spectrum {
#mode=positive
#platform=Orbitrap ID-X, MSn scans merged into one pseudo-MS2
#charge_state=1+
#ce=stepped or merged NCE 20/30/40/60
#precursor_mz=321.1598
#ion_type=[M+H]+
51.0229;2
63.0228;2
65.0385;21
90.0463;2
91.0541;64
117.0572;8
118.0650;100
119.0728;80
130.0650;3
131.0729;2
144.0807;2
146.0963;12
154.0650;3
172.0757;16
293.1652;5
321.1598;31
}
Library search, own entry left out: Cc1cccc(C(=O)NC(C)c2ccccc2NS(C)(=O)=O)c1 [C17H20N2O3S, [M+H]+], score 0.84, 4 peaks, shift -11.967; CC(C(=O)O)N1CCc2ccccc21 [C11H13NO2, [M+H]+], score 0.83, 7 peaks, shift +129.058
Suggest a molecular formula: C20H20N2O2
RDBE: 12
Inferred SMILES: CCc1ccccc1N1C(=O)CC(N2CCc3ccccc32)C1=O
